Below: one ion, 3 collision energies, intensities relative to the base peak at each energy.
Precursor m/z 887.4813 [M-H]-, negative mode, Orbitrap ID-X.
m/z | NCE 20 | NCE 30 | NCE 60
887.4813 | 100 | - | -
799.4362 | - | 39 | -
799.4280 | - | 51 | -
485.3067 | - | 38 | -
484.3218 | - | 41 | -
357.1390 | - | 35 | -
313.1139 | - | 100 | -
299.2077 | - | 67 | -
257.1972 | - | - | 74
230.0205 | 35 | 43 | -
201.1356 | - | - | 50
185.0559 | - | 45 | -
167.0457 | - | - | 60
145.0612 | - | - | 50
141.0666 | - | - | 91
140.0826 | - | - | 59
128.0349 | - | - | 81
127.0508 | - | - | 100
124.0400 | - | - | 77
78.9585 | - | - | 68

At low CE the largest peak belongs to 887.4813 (C38H67N10O14-); by high CE, 127.0508 (C5H7N2O2-) is largest.
FRAGMENTS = 799.4280 C34H59N10O12-, 299.2077 C14H27N4O3-, 145.0612 C5H9N2O3-, 128.0349 C5H6NO3-, 127.0508 C5H7N2O2-
FORMULA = C38H68N10O14
SMILES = CC(=O)NC(CC(C)C)C(=O)NC(CCCCN)C(=O)NC(CCCCN)C(=O)NC(C(=O)NC(CCC(=O)O)C(=O)NC(C(=O)NC(CCC(N)=O)C(=O)O)C(C)O)C(C)O
